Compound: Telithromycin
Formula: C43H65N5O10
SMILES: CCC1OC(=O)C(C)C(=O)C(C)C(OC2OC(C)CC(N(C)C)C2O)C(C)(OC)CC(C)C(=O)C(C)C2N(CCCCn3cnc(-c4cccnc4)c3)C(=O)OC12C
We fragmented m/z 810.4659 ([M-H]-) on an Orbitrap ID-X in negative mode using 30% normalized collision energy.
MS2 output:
MZ RA Ion
85.0292 69 C4H5O2-
111.0449 25 C6H7O2-
123.0813 29 C8H11O-
129.0554 15 C6H9O3-
140.0839 37
143.0710 22 C7H11O3-
144.0563 58 C8H6N3-
153.0916 83
155.1072 100
166.0630 13
181.0865 23
191.1071 41
259.1193 37
259.1692 16
291.1957 30
297.1697 66
303.1591 44
349.2374 14 C21H33O4-
453.2498 12 C24H37O8-
635.3412 27
